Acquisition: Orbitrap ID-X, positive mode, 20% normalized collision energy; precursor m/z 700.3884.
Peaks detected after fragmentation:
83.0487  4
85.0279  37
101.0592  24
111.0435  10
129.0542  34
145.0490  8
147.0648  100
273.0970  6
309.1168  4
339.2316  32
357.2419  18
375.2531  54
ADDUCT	[M+NH4]+
FORMULA	C35H54O13
FRAGMENTS	375.2531 C23H35O4+; 147.0648 C6H11O4+; 85.0279 C4H5O2+
RDBE	9
NP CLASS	Terpenoids > Steroids > Cardenolides
GROUPS	lactone; alcohol; glycoside; steroid-type tetracycle
SMILES	CC1OC(OC2CCC3(C)C(CCC4C3CCC3(C)C(C5=CC(=O)OC5)CCC43O)C2)C(OC2OC(CO)C(O)C(O)C2O)C(O)C1O
REPORTED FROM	Digitalis lanata
